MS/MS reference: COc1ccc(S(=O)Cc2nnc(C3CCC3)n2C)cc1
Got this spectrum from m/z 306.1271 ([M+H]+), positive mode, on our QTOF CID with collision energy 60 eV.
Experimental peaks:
81.046 6 C4H5N2+
95.061 5
97.064 9
109.077 6
122.072 100 C6H8N3+
124.088 14 C6H10N3+
136.088 13 C7H10N3+
150.103 26 C8H12N3+
